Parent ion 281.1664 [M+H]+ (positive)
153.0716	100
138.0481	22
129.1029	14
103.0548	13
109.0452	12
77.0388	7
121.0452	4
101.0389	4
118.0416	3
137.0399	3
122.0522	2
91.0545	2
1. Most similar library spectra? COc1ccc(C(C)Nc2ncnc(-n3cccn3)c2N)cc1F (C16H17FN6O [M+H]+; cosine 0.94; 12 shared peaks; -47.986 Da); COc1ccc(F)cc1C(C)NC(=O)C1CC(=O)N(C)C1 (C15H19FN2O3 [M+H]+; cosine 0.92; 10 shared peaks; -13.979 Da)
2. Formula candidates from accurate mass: C16H25O2P (-0.3 ppm), C17H25ClO (-1.0 ppm), C15H21FN2O2 (+1.5 ppm), C15H24N2OS (-6.5 ppm); 12 CHNOPSFCl formulas within 10 ppm
3. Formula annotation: C15H21FN2O2
4. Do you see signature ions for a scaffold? 109.0452 = fluorobenzyl, 91.0545 = benzyl/tropylium, 77.0388 = phenyl
5. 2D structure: COc1ccc(C(C)NC(=O)NC2CCCC2)cc1F
6. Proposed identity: 3-cyclopentyl-1-[1-(3-fluoro-4-methoxyphenyl)ethyl]urea
7. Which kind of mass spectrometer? Bruker timsTOF Pro 2
8. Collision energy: 20/40/60 eV combined
9. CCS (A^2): 166.7
